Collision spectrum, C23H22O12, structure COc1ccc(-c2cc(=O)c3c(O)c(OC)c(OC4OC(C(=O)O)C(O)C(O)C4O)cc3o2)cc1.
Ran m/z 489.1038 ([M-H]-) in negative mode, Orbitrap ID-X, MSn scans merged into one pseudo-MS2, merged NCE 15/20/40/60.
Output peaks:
m/z:
85.0294,113.0244,117.0346,163.0036,175.0246,283.0233,298.0465,313.0700
RelativeIntensity:
0.74,0.61,0.30,0.29,0.32,1.00,0.32,0.79
ion:
C4H5O2-,C5H5O3-,-,-,C6H7O6-,-,-,C17H13O6-
